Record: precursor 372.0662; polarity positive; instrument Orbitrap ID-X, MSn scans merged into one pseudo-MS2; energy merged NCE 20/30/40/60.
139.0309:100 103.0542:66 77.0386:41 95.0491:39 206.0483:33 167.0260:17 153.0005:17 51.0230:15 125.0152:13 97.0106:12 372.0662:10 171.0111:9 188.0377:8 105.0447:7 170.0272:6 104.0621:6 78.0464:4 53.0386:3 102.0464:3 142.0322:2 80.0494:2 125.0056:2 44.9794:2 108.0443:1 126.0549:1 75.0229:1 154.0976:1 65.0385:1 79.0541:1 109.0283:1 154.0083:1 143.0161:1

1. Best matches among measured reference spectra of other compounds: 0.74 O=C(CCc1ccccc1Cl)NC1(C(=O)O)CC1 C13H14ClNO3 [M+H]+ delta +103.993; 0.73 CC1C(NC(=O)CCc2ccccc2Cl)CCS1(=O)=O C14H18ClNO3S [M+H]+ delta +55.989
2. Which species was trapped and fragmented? [M+H]+
3. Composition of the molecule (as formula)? C16H18ClNO5S
4. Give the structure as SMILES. O=C(O)C1CCS(=O)(=O)C12CN(C(=O)CCc1ccccc1Cl)C2
